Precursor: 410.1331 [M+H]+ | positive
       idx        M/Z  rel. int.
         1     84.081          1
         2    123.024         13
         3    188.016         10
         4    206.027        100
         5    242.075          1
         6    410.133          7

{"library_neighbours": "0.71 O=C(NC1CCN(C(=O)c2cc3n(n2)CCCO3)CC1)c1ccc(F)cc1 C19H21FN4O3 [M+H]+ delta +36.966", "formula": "C22H20FN3O2S", "fragments": "188.016 C10H6NOS+, 123.024 C7H4FO+", "smiles": "O=C(c1cccc(F)c1)N1CCCN(C(=O)c2ncsc2-c2ccccc2)CC1", "instrument": "Orbitrap ID-X", "collision_energy": "NCE 30%"}
